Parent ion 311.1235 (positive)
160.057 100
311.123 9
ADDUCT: [M+H]+
NEUTRAL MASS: 310.1151
FORMULA: C15H19FN2O2S
PRECURSOR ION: C15H20FN2O2S+
FRAGMENTS: 160.057 C10H7FN+
SMILES: CCCCS(=O)(=O)N(C)Cc1ccc(F)c2cccnc12
INSTRUMENT: Bruker timsTOF Pro 2
COLLISION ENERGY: 20 eV
CCS: 167.4
